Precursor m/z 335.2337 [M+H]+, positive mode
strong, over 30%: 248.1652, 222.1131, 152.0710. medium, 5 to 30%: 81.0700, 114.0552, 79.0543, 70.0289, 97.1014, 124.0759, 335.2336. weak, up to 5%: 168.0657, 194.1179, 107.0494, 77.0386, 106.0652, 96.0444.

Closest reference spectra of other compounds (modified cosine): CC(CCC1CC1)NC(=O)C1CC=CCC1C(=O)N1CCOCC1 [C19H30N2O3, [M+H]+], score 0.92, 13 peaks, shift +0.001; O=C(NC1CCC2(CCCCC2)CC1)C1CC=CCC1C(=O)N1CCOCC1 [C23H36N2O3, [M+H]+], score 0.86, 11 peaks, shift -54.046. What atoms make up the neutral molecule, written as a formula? C19H30N2O3. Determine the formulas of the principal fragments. 248.1652 C15H22NO2+; 222.1131 C12H16NO3+; 152.0710 C8H10NO2+; 114.0552 C5H8NO2+; 81.0700 C6H9+. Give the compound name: N-cycloheptyl-6-(morpholine-4-carbonyl)cyclohex-3-ene-1-carboxamide. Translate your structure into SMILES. O=C(NC1CCCCCC1)C1CC=CCC1C(=O)N1CCOCC1. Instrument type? Bruker timsTOF Pro 2. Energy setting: stepped 20/40/60 eV. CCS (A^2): 186.1.
